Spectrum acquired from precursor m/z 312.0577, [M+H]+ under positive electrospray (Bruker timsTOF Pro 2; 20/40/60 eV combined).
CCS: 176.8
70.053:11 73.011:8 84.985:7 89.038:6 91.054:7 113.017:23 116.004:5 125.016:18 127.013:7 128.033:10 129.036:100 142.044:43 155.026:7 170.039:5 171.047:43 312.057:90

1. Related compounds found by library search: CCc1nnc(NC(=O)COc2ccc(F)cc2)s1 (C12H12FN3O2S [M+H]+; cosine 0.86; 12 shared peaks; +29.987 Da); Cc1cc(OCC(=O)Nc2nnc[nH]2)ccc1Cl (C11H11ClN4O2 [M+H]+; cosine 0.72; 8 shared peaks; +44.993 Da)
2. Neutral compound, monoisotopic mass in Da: 311.0495
3. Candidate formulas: C13H14ClN3O2S (+2.9 ppm), C9H14ClN3O7 (-5.2 ppm), C15H12ClF2NO2 (-6.6 ppm), C9H10N7O4P (-8.9 ppm), C10H15ClF5NS (-9.5 ppm); 70 CHNOPSFCl formulas within 10 ppm
4. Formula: C13H14ClN3O2S
5. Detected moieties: amide, benzene ring, aryl chloride
6. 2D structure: CCc1nnc(NC(=O)COc2ccc(Cl)c(C)c2)s1
